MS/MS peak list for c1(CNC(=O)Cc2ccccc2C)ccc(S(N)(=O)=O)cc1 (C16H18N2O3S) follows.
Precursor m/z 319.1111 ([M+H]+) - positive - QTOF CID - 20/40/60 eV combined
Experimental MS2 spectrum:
(77.0390,19) <C6H5+>
(79.0545,12) <C6H7+>
(91.0543,6) <C7H7+>
(105.0702,37) <C8H9+>
(106.0656,100) <C7H8N+>
(107.0494,28)
(122.0602,8)
(170.0277,8) <C7H8NO2S+>
(178.0782,6)
(238.1233,73) <C16H16NO+>
(254.1182,51)
(319.1120,26) <C16H19N2O3S+>
Collision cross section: 181.4
